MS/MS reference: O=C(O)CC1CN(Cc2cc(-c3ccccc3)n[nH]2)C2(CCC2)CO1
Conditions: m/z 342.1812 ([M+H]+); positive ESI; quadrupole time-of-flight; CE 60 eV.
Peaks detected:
{m=103.055;h=0.06 m=127.055;h=0.42 m=128.063;h=1.00 m=130.066;h=0.02 m=157.077;h=0.46(C10H9N2+)}
